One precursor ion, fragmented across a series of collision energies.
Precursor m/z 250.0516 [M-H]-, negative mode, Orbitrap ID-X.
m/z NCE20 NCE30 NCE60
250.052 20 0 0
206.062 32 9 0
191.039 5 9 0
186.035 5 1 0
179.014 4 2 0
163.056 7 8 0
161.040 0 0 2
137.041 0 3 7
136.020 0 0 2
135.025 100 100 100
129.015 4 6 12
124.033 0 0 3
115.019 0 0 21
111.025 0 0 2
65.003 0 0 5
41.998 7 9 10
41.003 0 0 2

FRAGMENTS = 206.062 C11H9FNO2-; 135.025 C8H4FO-; 115.019 C8H3O-; 41.998 CNO-
FORMULA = C12H10FNO4
SMILES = CC(NC(=O)c1cc2cc(F)ccc2o1)C(=O)O
